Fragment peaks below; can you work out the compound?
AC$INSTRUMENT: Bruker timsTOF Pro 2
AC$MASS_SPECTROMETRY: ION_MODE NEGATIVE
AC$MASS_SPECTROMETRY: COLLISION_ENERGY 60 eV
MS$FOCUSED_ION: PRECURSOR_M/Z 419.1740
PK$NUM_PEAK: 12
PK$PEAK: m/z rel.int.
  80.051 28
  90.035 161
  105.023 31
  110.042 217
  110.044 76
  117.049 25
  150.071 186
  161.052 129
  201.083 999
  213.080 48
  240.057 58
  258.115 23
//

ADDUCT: [M+HCOO]-
FORMULA: C19H23FN4O3
SMILES: COC(C)C(=O)NCC1CC(=O)N(C)C1c1cnn(-c2ccc(F)cc2)c1
